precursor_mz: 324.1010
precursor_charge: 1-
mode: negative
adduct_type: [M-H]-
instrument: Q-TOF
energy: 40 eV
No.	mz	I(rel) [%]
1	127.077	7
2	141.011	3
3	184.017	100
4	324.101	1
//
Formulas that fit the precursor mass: C15H20FN3S2 (0.0 ppm), C16H20ClNO4 (+0.6 ppm), C14H16F5NO2 (-5.7 ppm), C9H16F5N3O4 (+6.7 ppm), C11H20FN3O5S (-7.7 ppm); 55 CHNOPSFCl formulas within 10 ppm. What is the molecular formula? C16H20ClNO4. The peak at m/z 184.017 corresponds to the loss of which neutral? C8H12O2. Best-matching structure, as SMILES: COc1cc(C(=O)NCC2(C(=O)O)CCCCC2)ccc1Cl. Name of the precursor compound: 1-{[(4-chloro-3-methoxyphenyl)formamido]methyl}cyclohexane-1-carboxylic acid.
